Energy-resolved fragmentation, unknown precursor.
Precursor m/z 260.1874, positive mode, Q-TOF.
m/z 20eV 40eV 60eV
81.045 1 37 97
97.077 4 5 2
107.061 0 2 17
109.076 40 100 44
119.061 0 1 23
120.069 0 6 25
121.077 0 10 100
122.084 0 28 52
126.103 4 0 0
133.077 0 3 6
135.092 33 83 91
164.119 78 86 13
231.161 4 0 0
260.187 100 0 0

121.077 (C7H9N2+) becomes the base peak at high energy, while 260.187 (C14H22N5+) holds that role at low energy.
Give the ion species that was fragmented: [M+H]+. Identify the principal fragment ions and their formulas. 164.119 C9H14N3+, 135.092 C8H11N2+, 122.084 C7H10N2+, 121.077 C7H9N2+, 120.069 C7H8N2+, 119.061 C7H7N2+, 109.076 C6H9N2+, 107.061 C6H7N2+. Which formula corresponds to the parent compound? C14H21N5. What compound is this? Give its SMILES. CCn1ccnc1CNCC1CCCn2ccnc21. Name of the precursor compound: [(1-ethyl-1H-imidazol-2-yl)methyl]({5H,6H,7H,8H-imidazo[1,2-a]pyridin-8-yl}methyl)amine.
